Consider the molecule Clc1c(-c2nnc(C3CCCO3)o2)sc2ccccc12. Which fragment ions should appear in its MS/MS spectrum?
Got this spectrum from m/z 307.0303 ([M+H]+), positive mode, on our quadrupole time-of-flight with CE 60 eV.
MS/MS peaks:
DOMINANT (> 30 %): m/z 194.9670 192.9755 166.9718 159.0135 123.0003
INTERMEDIATE (5–30 %): m/z 158.0056 154.9725 132.0038 114.0347 71.0506
MINOR (≤ 5 %): m/z 175.0090
